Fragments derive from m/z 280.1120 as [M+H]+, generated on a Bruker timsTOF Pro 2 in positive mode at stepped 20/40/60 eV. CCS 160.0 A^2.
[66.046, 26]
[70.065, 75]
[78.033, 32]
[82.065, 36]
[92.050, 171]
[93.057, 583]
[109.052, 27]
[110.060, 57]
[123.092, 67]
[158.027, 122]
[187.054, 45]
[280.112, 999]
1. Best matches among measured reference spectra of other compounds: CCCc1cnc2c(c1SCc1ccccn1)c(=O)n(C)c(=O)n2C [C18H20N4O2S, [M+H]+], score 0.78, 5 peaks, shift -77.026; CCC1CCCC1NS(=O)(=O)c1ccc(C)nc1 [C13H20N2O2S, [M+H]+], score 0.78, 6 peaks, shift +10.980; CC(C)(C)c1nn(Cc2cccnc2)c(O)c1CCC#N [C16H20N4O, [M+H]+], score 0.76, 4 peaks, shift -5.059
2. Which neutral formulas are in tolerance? C11H11F2N7 (+1.2 ppm), C13H17N3O2S (+2.1 ppm), C8H12F3N7O (-2.9 ppm), C15H18ClNO2 (+7.6 ppm); 23 CHNOPSFCl formulas within 10 ppm
3. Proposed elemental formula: C13H17N3O2S
4. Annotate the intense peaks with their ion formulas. 158.027 C6H8NO2S+, 123.092 C7H11N2+, 93.057 C6H7N+, 92.050 C6H6N+, 70.065 C4H8N+
5. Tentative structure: Cc1ccc(S(=O)(=O)N(C)C2CCCC2C#N)cn1
